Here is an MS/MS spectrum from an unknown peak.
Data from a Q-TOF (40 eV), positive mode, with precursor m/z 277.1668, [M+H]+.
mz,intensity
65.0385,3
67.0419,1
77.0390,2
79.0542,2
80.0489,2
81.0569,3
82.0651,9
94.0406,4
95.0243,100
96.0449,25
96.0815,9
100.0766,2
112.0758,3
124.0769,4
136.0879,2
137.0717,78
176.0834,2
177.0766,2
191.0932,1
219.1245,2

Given [M+H]+, one obtains M = 277.1668 - 1.0073 = 276.1595 Da.
Candidates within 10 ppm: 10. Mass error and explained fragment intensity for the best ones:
C11H21FN4O3 -0.9 ppm, 58%
C12H25N2O3P -2.7 ppm, 30%
C14H20N4O2 +3.3 ppm, 100%
C9H21ClN8 +6.3 ppm, 95%
C9H18F2N8 -9.9 ppm, 64%
Result: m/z 124.0769 explained (C7H10NO+, C14H20N4O2); not explained (C9H21ClN8).
Assigned: C14H20N4O2; ppm error +3.3; rings + double bonds 7.
Reading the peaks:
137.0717 C7H9N2O+, loss of C7H12N2O
124.0769 C7H10NO+, loss of C7H11N3O
96.0815 C6H10N+, loss of C8H11N3O2
96.0449 C5H6NO+, loss of C9H15N3O
95.0243 C4H3N2O+, loss of C10H18N2O
94.0406 C4H4N3+, loss of C10H17NO2
82.0651 C5H8N+, loss of C9H13N3O2
81.0569 C5H7N+, loss of C9H14N3O2
Conclusion: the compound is c1cc(C(=O)NCc2c(CC)noc2C)nn1C(C)C, formula C14H20N4O2.
